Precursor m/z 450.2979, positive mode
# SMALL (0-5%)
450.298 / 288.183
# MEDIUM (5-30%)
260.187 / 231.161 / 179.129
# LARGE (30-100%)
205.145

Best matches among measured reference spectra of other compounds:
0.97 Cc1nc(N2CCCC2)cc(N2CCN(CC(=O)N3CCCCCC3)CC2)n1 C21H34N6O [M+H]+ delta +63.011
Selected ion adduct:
[M+H]+
Formulas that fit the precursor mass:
C25H35N7O (+0.7 ppm), C24H40ClN5O (-3.4 ppm), C24H39N3O5 (+3.7 ppm); 27 CHNOPSFCl formulas within 5 ppm
Which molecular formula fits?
C25H35N7O
What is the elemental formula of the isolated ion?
C25H36N7O+
Write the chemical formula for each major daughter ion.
260.187 C14H22N5+; 231.161 C13H19N4+; 205.145 C11H17N4+; 179.129 C9H15N4+
Library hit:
2-{4-[4-methyl-6-(pyrrolidin-1-yl)pyrimidin-2-yl]piperazin-1-yl}-1-(4-phenylpiperazin-1-yl)ethan-1-one
Structure, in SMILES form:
Cc1cc(N2CCCC2)nc(N2CCN(CC(=O)N3CCN(c4ccccc4)CC3)CC2)n1
MS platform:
Orbitrap ID-X
CE:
45% (normalized)
